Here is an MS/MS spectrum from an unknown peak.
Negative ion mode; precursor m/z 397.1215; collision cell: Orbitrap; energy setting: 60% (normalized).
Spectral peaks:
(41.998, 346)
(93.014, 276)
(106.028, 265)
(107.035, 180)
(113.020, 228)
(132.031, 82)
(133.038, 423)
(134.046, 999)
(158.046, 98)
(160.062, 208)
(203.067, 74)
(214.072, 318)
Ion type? [M-H]-
Fragment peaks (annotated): 134.046 C5H4N5-, 133.038 C5H3N5-, 41.998 CNO-
What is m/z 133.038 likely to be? C5H3N5-
Which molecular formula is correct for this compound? C19H16F2N6O2
What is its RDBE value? 14
Identify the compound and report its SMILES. c1(F)cc(F)ccc1C(=O)NCCn1ncc2c(NCc3ccco3)ncnc21
